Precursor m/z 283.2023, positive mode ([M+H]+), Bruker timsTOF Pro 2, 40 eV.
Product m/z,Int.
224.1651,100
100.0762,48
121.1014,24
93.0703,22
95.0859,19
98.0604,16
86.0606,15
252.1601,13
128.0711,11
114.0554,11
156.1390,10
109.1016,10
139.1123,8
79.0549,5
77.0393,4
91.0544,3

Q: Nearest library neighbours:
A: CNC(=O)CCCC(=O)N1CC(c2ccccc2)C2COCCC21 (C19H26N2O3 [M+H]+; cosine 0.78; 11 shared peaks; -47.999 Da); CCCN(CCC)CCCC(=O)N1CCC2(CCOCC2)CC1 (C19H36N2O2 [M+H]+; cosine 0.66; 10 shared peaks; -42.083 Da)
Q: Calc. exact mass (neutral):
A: 282.1943
Q: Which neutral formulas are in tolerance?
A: C15H26N2O3 (+2.4 ppm), C13H28F2N2S (+3.2 ppm), C13H23FN6 (-6.4 ppm), C8H23FN8O2 (+7.9 ppm); 10 CHNOPSFCl formulas within 10 ppm
Q: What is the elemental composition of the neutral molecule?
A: C15H26N2O3
Q: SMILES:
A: CNC(=O)CCCC(=O)N1CCC2(CCOCC2)C1C
